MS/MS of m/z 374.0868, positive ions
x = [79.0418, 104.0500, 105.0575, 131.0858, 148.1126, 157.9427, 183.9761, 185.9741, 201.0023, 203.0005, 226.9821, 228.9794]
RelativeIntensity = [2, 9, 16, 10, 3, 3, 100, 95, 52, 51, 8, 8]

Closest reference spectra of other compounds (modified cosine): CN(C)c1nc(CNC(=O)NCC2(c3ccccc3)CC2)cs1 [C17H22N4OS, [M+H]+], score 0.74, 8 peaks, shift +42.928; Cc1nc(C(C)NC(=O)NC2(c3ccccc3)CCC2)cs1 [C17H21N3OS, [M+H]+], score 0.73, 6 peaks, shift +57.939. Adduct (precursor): [M+H]+. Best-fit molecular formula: C18H20BrN3O. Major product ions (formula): 201.0023 C7H10BrN2+; 183.9761 C7H7BrN+; 131.0858 C10H11+; 105.0575 C7H7N+; 104.0500 C7H6N+. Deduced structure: CC(NC(=O)NC1(C)Cc2ccccc2C1)c1ccc(Br)cn1. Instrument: Bruker timsTOF Pro 2. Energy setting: stepped 20/40/60 eV. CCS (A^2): 178.8.
